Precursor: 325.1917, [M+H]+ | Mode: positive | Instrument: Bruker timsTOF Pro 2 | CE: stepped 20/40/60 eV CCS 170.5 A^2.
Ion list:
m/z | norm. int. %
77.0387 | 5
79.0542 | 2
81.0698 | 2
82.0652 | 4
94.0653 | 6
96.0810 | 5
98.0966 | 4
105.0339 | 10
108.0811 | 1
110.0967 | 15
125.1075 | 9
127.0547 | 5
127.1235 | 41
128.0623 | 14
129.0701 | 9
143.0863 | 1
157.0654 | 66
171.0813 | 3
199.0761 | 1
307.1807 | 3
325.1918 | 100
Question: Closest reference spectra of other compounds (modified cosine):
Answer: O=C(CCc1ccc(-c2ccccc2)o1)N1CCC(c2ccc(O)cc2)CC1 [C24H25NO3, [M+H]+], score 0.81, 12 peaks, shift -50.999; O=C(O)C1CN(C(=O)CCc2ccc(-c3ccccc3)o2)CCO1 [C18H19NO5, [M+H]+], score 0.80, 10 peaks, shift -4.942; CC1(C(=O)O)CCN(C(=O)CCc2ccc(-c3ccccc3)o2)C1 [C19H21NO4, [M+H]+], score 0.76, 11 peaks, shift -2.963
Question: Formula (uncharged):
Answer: C20H24N2O2
Question: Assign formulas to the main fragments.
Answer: 157.0654 C11H9O+; 128.0623 C10H8+; 127.1235 C7H15N2+; 110.0967 C7H12N+; 105.0339 C7H5O+
Question: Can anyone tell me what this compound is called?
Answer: 1-{octahydro-1H-pyrrolo[3,4-c]pyridin-5-yl}-3-(5-phenylfuran-2-yl)propan-1-one
Question: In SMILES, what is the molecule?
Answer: O=C(CCc1ccc(-c2ccccc2)o1)N1CCC2CNCC2C1
